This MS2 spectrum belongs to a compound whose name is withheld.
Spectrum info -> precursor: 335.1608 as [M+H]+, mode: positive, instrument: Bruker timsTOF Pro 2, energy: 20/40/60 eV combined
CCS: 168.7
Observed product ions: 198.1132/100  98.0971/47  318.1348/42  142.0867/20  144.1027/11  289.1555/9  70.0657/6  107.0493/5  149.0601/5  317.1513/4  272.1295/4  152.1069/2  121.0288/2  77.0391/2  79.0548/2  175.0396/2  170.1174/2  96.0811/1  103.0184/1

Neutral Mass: 334.1529
Formula: C17H22N2O5
Rdbe: 8
Smiles: CC1CCCN(C(=O)CCOc2ccc(C(N)=O)cc2)C1C(=O)O
Name: 1-[3-(4-carbamoylphenoxy)propanoyl]-3-methylpiperidine-2-carboxylic acid
